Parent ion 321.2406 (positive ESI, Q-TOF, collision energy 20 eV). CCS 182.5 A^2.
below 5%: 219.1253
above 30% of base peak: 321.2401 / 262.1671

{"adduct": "[M+H]+", "neutral_mass": "320.2325", "candidate_formulas": "C13H29FN6O2 (-0.9 ppm), C18H31F3O (+1.9 ppm), C16H28N6O (+2.7 ppm), C18H34F2S (-5.0 ppm); 13 CHNOPSFCl formulas within 10 ppm", "formula": "C16H28N6O", "smiles": "CCN(C)C(=O)N1CCCC(c2cc(N3CCNCC3)[nH]n2)C1"}
